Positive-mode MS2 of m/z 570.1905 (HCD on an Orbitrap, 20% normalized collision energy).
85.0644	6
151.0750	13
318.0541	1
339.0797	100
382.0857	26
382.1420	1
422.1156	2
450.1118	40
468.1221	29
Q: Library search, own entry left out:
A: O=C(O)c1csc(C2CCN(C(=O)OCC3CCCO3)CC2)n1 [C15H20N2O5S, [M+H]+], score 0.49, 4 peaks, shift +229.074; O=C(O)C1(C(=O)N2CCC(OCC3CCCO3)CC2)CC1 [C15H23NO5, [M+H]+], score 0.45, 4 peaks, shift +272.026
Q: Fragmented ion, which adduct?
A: [M+H]+
Q: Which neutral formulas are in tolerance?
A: C28H31N3O8S (+0.1 ppm), C19H33FN7O8PS (-0.1 ppm), C31H28ClN5O4 (+0.4 ppm), C21H34ClF6N5S2 (-2.8 ppm); 275 CHNOPSFCl formulas within 5 ppm
Q: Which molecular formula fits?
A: C28H31N3O8S
Q: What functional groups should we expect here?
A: carboxylic acid; methoxy; benzene ring; thiophene; pyrimidine
Q: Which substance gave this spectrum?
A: Firsocostat
Q: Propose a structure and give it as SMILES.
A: COc1ccccc1C(Cn1c(=O)n(C(C)(C)C(=O)O)c(=O)c2c(C)c(-c3ncco3)sc21)OC1CCOCC1
